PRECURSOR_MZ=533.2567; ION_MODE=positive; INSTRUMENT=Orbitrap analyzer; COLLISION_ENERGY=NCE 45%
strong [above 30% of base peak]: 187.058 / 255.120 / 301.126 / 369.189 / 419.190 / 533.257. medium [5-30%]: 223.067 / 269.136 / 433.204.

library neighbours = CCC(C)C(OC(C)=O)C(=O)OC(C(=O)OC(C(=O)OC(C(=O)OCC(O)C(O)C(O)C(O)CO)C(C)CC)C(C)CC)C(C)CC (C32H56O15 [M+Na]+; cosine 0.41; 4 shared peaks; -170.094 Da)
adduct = [M+Na]+
candidate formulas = C23H42O12 (-0.3 ppm), C33H35FN2O2 (-1.5 ppm), C18H42ClF2N6O4P (+2.6 ppm), C27H40ClF5O (-2.6 ppm), C25H42N4O3S2 (-4.6 ppm); 107 CHNOPSFCl formulas within 5 ppm
formula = C23H42O12
smiles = CCC(C)C(O)C(=O)OC(C(=O)OC(C(=O)OCC(O)C(O)C(O)C(O)CO)C(C)CC)C(C)C
